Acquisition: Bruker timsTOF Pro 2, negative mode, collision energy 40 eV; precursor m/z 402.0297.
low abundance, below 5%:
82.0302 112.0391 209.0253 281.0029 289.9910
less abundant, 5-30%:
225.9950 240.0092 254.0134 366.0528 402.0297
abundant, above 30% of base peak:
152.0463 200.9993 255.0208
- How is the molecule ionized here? [M-H]-
- Which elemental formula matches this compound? C16H13ClF3N3O2S
- Compound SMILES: O=C1CCC(C(=O)Nc2ncc(Cc3cc(C(F)(F)F)ccc3Cl)s2)N1
